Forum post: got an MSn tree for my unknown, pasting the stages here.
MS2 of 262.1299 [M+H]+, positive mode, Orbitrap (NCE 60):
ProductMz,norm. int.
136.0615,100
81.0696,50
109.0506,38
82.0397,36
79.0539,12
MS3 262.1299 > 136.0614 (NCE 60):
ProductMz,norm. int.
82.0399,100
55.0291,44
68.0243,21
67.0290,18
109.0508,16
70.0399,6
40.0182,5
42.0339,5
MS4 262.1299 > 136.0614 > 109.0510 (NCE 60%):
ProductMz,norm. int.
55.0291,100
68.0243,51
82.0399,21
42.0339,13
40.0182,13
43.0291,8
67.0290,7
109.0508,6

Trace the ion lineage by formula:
C12H16N5O2+ -(C7H10O2)-> C5H6N5+ -(CHN)-> C4H5N4+
1. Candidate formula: C12H15N5O2
2. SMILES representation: O=C(O)C1CCC(Nc2nccn3cnnc23)CC1
